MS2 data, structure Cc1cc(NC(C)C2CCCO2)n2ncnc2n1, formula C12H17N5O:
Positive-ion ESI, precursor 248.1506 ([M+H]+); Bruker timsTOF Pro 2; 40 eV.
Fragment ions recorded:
67.029 3
99.081 10
108.056 15
109.052 35
150.078 100
248.151 4
CCS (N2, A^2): 156.8
